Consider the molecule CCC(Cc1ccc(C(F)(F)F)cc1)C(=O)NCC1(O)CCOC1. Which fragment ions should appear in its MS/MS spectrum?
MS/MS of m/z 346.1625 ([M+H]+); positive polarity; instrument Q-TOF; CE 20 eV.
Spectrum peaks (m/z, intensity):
Product m/z	rel_int
83.0497	100
346.1629	63
201.0890	53
328.1521	41
159.0421	25
100.0763	22
118.0866	11
229.0838	11
82.0660	7
308.1464	3
326.1555	3
258.1097	2
Ion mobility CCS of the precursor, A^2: 175.5
